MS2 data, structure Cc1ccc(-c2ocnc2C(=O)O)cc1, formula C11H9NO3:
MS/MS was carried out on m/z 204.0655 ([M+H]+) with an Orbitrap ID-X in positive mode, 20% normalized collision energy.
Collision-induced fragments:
Mass: 119.0492 130.0650 158.0597 176.0705 186.0548 204.0653
intensity: 2 8 3 34 19 100
ion: - [C9H8N+] [C10H8NO+] [C10H10NO2+] [C11H8NO2+] [C11H10NO3+]
